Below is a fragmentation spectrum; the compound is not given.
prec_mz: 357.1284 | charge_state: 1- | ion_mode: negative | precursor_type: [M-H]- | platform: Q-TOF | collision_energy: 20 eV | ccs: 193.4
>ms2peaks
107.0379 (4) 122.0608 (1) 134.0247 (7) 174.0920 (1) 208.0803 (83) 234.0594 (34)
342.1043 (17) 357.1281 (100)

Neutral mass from [M-H]-: 357.1284 + 1.0073 = 358.1357 Da.
Elemental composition C19H22N2O3S (+1.6 ppm, RDBE 10), picked from 91 formulas within 10 ppm.
Taking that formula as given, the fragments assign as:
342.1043 C18H18N2O3S-, loss of a methyl radical (CH3)
234.0594 C12H12NO2S-, loss of C7H9NO
208.0803 C11H14NOS-, loss of C8H7NO2
134.0247 C7H4NO2-, loss of C12H17NOS
107.0379 C6H5NO-, loss of C13H16NO2S
What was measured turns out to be c1(NC(=O)CN(C)C(=O)c2csc3c2CCCC3)ccc(OC)cc1, i.e. C19H22N2O3S.
